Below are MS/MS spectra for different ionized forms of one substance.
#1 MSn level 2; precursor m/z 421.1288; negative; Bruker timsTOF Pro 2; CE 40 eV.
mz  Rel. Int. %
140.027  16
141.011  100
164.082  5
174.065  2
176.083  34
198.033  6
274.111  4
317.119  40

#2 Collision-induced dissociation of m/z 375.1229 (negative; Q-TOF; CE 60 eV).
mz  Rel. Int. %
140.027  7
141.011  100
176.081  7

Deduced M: 376.1306 from 421.1288 as [M+HCOO]-; 376.1302 from 375.1229 as [M-H]-.
Formula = C18H21ClN4O3
Fragments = from the [M-H]- precursor, 141.011 C7H6ClO-, 140.027 C7H7ClN-
Smiles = Cc1cc(Cl)ccc1OCC(=O)NCC1CCn2ncc(C(N)=O)c2C1
